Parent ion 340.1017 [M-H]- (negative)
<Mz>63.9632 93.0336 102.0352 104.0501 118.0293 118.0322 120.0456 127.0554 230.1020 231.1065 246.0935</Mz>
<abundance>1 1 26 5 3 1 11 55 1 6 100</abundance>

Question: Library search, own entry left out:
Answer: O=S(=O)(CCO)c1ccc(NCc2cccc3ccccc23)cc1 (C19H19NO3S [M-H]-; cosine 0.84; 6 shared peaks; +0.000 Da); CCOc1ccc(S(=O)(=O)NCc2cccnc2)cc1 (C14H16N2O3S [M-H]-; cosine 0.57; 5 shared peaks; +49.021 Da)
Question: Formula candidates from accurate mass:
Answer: C19H19NO3S (+1.2 ppm), C16H17F2NO5 (+4.4 ppm), C19H16FNO4 (+7.7 ppm), C16H21Cl2N3O (+8.2 ppm), C11H20FN3O6S (+9.7 ppm); 69 CHNOPSFCl formulas within 10 ppm
Question: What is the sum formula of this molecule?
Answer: C19H19NO3S
Question: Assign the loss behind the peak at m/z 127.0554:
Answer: C9H11NO3S
Question: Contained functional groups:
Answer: sulfone; alcohol; aniline nitrogen; benzene ring
Question: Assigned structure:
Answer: O=S(=O)(CCO)c1ccc(NCc2ccc3ccccc3c2)cc1
Question: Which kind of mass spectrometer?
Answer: Bruker timsTOF Pro 2
Question: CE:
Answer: 60 eV
Question: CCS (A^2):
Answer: 187.4
